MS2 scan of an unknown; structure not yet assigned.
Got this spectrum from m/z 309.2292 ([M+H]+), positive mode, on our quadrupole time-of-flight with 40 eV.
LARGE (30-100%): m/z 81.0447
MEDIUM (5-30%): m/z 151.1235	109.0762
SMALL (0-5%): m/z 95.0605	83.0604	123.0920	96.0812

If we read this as [M+H]+, the neutral should be 309.2292 - 1.0073 = 308.2219 Da.
10 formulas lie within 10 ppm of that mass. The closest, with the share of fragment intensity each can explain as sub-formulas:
C9H28N10S 0.0 ppm, 2%
C16H28N4O2 +2.3 ppm, 100%
C11H26F2N8 -9.5 ppm, 2%
We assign C16H28N4O2, which fits the MS/MS peaks best (+2.3 ppm; RDBE = 5).
Which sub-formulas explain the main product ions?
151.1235 C9H15N2+, loss of C7H14N2O2
109.0762 C6H9N2+, loss of C10H20N2O2
95.0605 C5H7N2+, loss of C11H22N2O2
81.0447 C4H5N2+, loss of C12H24N2O2
Match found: C16H28N4O2 / CCC(CC)n1ccc(CN2CCCC(O)(CC(N)=O)C2)n1
